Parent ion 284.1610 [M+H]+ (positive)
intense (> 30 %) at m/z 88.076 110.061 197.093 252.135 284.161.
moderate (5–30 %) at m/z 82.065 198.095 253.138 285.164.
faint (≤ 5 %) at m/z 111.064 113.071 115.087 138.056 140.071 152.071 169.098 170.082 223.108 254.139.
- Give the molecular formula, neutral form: C13H21N3O4
- Determine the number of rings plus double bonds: 5
- 2D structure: O=C(C1CC(=O)N(CCOC)C1)N1CCCNC(=O)C1
- Instrument: Bruker timsTOF Pro 2
- CE: 20/40/60 eV combined
- Collision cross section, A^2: 163.1
